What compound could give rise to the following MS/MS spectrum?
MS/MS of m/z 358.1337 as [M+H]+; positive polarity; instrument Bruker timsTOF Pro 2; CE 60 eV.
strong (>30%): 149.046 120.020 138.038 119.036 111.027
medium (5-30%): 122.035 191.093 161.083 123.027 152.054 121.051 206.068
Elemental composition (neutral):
C17H19N5O2S
Structure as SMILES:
CC(C)n1ncc2c(=O)n(CC(=O)N3CCc4sccc4C3)cnc21
